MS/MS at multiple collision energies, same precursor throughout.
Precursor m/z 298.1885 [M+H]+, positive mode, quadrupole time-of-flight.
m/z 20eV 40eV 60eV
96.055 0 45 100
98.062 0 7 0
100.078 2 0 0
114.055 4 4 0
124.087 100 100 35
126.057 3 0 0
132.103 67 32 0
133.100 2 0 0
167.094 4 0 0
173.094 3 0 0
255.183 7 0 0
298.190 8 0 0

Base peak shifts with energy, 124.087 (C6H10N3+) first, then 96.055 (C4H6N3+) at the top of the ramp.
- Which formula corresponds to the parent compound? C13H23N5O3
- Compound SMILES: CCn1nc(C)c(CNC(=O)N2CCOC(COC)C2)n1
